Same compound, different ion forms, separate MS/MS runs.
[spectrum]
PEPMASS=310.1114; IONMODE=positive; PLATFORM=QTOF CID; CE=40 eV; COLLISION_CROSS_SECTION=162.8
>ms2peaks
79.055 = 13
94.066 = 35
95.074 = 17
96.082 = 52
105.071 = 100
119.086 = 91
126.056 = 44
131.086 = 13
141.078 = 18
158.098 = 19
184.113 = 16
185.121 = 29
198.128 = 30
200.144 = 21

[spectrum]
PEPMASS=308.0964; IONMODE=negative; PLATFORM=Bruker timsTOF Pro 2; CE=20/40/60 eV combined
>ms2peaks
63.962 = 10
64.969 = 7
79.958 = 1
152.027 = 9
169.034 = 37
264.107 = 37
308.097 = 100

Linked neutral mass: 309.1041 from 310.1114 as [M+H]+, 309.1037 from 308.0964 as [M-H]-
formula: C15H19NO4S
fragments: from the [M-H]- precursor, 264.107 C14H18NO2S-; 169.034 C8H9O2S-; 64.969 HO2S-; 63.962 O2S-
smiles: Cc1ccc(S(=O)(=O)N2CCCC3CC32C(=O)O)c(C)c1
